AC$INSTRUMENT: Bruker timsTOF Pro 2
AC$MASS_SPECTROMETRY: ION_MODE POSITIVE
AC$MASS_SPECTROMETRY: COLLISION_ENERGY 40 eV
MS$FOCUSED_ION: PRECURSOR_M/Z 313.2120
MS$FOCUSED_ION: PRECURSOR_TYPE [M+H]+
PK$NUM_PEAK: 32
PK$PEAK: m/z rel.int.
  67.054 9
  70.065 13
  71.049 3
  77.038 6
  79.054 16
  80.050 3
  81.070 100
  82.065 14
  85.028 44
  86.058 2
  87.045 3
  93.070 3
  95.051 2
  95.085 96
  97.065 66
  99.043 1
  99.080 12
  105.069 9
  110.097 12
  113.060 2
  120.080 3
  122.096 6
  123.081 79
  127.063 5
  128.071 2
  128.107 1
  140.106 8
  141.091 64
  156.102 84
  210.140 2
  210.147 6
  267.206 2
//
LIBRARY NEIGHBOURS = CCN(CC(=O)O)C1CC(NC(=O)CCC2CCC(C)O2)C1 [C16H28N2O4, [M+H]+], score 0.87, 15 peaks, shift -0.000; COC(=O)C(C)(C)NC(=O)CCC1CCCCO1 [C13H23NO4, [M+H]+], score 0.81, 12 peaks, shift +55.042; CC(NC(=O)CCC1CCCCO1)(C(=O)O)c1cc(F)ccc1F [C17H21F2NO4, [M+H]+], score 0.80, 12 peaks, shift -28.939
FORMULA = C16H28N2O4
FRAGMENTS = 156.102 C8H14NO2+; 141.091 C8H13O2+; 123.081 C8H11O+; 97.065 C6H9O+; 95.085 C7H11+; 85.028 C4H5O2+; 81.070 C6H9+; 79.054 C6H7+
RDBE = 4
SMILES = CCN(CC(=O)O)C1CC(NC(=O)CCC2CCCCO2)C1
NAME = 2-[ethyl({3-[3-(oxan-2-yl)propanamido]cyclobutyl})amino]acetic acid
